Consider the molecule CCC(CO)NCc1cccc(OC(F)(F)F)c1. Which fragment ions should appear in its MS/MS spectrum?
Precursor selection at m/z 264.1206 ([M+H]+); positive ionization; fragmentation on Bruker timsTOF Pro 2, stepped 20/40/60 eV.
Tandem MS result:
175.0372:100 109.0450:34 264.1212:28 83.0291:18 68.9947:8 89.0384:2
